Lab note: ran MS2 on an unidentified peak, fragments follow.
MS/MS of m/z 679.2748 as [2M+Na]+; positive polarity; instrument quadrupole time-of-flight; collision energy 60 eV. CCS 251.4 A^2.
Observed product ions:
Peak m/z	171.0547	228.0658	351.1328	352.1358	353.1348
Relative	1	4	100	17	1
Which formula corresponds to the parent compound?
C18H20N2O4
What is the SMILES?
Cc1ccoc1C(=O)Nc1cccc(C(=O)N2CCCC(O)C2)c1
Common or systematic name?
N-[3-(3-hydroxypiperidine-1-carbonyl)phenyl]-3-methylfuran-2-carboxamide
